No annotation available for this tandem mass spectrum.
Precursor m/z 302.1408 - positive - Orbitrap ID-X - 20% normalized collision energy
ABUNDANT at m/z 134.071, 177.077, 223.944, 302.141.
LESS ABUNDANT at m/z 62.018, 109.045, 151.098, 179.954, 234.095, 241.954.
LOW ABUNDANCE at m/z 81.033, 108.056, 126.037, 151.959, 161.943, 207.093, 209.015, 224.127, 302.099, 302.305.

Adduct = [M+H]+
Formula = C15H16FN5O
Smiles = c1cc(F)ccc1CNC(=O)NC1CN(c2cnccn2)C1
